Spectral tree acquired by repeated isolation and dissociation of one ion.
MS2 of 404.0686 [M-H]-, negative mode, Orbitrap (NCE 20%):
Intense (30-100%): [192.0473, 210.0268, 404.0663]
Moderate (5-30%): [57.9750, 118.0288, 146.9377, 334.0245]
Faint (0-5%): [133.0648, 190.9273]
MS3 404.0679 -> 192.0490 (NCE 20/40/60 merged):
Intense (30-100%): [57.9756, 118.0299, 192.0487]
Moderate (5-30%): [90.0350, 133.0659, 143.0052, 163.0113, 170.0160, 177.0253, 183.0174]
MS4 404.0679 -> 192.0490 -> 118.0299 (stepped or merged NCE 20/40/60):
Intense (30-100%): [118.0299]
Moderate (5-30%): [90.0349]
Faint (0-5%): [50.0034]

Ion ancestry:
C19H13F3N3O2S- -(C9H3F3N2O)-> C10H10NOS-
Question: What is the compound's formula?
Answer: C19H14F3N3O2S
Question: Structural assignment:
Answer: CC1(C)C(=O)N(c2ccc(C#N)c(C(F)(F)F)c2)C(=S)N1c1ccc(O)cc1
